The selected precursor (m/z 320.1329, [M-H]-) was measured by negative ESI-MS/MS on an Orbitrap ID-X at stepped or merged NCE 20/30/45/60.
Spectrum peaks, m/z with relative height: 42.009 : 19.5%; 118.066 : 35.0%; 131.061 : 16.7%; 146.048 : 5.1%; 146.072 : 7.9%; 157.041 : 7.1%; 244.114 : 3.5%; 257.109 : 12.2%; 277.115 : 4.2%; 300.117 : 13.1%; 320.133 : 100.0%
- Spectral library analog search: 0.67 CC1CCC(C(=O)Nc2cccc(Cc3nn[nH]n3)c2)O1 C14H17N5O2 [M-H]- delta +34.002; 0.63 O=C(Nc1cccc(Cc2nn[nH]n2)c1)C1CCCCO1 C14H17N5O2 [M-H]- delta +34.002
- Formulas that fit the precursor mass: C15H17F2N5O (+0.2 ppm), C17H23NO3S (+1.0 ppm), C10H23N7OS2 (-1.2 ppm), C15H25F2NS2 (+1.6 ppm), C14H24FNO4S (-2.6 ppm); 15 CHNOPSFCl formulas within 5 ppm
- Composition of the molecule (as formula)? C15H17F2N5O
- Report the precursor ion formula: C15H16F2N5O-
- Exercise: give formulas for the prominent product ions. 118.066 C8H8N-
- Functional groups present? amide, benzene ring
- Structure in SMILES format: O=C(Nc1cccc(Cc2nn[nH]n2)c1)C1CCCC(F)(F)C1
- Substance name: 3,3-difluoro-N-{3-[(2H-1,2,3,4-tetrazol-5-yl)methyl]phenyl}cyclohexane-1-carboxamide
